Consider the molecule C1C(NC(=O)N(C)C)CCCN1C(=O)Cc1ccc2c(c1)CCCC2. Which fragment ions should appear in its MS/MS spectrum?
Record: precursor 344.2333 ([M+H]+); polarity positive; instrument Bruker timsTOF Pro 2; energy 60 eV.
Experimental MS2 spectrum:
+ [0-5%] at m/z 67.0553 [C5H7+], 79.0550, 103.0548 [C8H7+], 128.0623 [C10H8+].
++ [5-30%] at m/z 72.0453 [C3H6NO+], 91.0549 [C7H7+], 105.0704 [C8H9+], 115.0547 [C9H7+], 127.0868 [C6H11N2O+], 129.0702 [C10H9+], 130.0780 [C10H10+], 143.0860 [C11H11+].
+++ [30-100%] at m/z 84.0815 [C5H10N+], 117.0704 [C9H9+], 145.1015 [C11H13+].
